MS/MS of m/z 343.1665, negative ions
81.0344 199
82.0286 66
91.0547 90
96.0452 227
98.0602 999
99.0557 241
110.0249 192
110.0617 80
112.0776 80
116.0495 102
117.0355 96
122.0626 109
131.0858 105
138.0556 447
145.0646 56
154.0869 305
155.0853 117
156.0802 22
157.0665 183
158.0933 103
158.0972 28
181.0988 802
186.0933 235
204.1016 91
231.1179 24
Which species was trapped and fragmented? [M-H]-
Which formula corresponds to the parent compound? C19H24N2O4
Write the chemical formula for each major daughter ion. 186.0933 C12H12NO-; 181.0988 C9H13N2O2-; 154.0869 C8H12NO2-; 138.0556 C7H8NO2-; 99.0557 C4H7N2O-; 98.0602 C5H8NO-; 96.0452 C5H6NO-; 81.0344 C5H5O-
Translate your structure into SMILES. O=C(O)c1ccccc1C1CCN(C(=O)CN2CCCCC2=O)CC1
Which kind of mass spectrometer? Bruker timsTOF Pro 2
Energy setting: 60 eV
Collision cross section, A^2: 188.1
